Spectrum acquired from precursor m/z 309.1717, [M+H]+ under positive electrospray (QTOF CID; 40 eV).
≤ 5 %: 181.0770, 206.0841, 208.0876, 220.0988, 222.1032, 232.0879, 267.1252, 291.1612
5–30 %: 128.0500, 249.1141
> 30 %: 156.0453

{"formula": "C18H20N4O", "smiles": "Cc1nn(C(C)C)c(C)c1NC(=O)c1cccc2cccnc12"}
